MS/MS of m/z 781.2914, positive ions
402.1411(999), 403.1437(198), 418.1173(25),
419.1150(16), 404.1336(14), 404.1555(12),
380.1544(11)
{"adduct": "[2M+Na]+", "formula": "C19H20F3N3O2", "instrument": "Bruker timsTOF Pro 2", "collision_energy": "20/40/60 eV combined", "ccs": "253.3"}
